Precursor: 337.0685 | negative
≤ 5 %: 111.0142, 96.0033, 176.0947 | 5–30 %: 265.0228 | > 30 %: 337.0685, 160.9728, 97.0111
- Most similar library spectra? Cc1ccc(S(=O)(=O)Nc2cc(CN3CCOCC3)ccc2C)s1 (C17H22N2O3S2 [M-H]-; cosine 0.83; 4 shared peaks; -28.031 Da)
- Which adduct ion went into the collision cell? [M-H]-
- Which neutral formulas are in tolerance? C15H18N2O3S2 (-0.3 ppm), C9H17F3N2O6S (-0.5 ppm), C14H20ClFO4S (+0.9 ppm), C23H11FO2 (+4.3 ppm); 54 CHNOPSFCl formulas within 5 ppm
- Elemental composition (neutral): C15H18N2O3S2
- Predicted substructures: amide; aniline nitrogen; sulfonamide; benzene ring; thiophene
- Candidate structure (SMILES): Cc1ccc(S(=O)(=O)Nc2ccc(CC(=O)N(C)C)cc2)s1
- MS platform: Orbitrap ID-X
- Collision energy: merged NCE 20/60
